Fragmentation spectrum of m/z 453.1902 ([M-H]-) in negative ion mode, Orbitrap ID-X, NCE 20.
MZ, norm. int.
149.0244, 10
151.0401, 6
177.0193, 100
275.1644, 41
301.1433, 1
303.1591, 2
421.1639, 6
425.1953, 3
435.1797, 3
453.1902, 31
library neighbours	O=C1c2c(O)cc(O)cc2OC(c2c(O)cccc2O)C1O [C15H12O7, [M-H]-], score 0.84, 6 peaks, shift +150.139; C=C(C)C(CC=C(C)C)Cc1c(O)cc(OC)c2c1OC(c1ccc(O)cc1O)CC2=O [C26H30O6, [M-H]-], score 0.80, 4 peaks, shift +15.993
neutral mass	454.1992
formula	C26H30O7
precursor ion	C26H29O7-
fragments	421.1639 C25H25O6-, 275.1644 C17H23O3-, 177.0193 C9H5O4-, 151.0401 C8H7O3-, 149.0244 C8H5O3-
class	Flavans
np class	Shikimates and Phenylpropanoids > Flavonoids > Dihydroflavonols
smiles	C=C(C)C(CC=C(C)C)Cc1c(O)cc(OC)c2c1OC(c1ccc(O)cc1O)C(O)C2=O
name	Kushenol I
